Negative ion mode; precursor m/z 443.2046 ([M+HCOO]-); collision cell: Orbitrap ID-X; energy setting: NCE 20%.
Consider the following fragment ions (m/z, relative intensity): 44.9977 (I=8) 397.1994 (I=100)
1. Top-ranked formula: C20H26N6O3
2. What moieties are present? amide; lactam; pyridine; morpholine; imidazole
3. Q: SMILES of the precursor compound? N1(c2ncccc2CNC(=O)C2CC(=O)N(C)C2c2nccn2C)CCOCC1
